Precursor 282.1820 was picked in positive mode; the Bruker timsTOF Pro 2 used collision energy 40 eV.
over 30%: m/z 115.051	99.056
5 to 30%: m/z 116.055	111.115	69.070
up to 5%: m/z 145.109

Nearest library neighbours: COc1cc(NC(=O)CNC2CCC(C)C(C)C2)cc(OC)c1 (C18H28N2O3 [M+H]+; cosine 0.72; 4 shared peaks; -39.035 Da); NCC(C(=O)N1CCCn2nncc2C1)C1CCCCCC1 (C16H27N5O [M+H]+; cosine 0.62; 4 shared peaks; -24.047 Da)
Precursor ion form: [M+H]+
Write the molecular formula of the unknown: C14H23N3O3
Hydrogen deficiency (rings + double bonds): 5
Any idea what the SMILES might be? CC1CCCC(NC(=O)C(=O)N2CCNC(=O)C2)CC1
